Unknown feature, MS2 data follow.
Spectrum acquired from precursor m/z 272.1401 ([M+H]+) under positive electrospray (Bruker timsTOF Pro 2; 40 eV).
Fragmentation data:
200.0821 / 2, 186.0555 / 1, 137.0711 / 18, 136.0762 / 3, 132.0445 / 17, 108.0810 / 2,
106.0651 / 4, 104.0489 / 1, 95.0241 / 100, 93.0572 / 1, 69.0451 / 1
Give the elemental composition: C15H17N3O2. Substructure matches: amide; benzene ring; pyrazole. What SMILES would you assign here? CC(C)n1cc(C(=O)Nc2ccc3c(c2)COC3)cn1. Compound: N-(1,3-dihydro-2-benzofuran-5-yl)-1-(propan-2-yl)-1H-pyrazole-4-carboxamide.
